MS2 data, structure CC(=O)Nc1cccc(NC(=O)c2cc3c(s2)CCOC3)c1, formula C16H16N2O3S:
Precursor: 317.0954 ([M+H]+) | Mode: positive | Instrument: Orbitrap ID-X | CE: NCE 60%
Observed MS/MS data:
large:
137.0053 [C7H5OS+]	167.0161 [C8H7O2S+]
medium:
65.0383	109.0104 [C6H5S+]	111.0260 [C6H7S+]	135.0551 [C7H7N2O+]	211.0869
small:
79.0539 [C6H7+]	92.0491 [C6H6N+]	95.0488	123.0260 [C7H7S+]	149.0055 [C8H5OS+]
